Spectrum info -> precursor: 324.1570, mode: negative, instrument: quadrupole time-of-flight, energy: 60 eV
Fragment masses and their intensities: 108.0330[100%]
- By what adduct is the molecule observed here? [M+HCOO]-
- what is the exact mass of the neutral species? 279.1583
- Formulas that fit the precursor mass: C14H21N3O3 (+1.8 ppm), C11H22FN3O4 (-2.3 ppm), C12H18FN7 (-7.1 ppm); 10 CHNOPSFCl formulas within 10 ppm
- Formula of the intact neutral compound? C14H21N3O3
- Structure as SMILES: CCC1(NC(=O)Nc2cccnc2OC)CCOCC1
